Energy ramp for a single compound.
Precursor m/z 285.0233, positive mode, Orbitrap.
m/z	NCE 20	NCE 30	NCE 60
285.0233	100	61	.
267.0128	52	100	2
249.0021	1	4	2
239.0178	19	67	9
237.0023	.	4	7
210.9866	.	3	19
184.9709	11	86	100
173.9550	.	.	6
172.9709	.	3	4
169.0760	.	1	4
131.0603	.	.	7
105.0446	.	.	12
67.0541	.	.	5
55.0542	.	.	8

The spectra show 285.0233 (C11H14BrN2O2+) as the strongest signal at low energy, with 184.9709 (C6H6BrN2+) taking its place at high energy.
Q: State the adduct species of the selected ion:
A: [M+H]+
Q: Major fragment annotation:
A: 267.0128 C11H12BrN2O+, 239.0178 C10H12BrN2+, 210.9866 C8H8BrN2+, 184.9709 C6H6BrN2+, 105.0446 C6H5N2+
Q: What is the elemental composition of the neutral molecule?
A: C11H13BrN2O2
Q: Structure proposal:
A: O=C(O)C1CCN(c2cccc(Br)n2)CC1
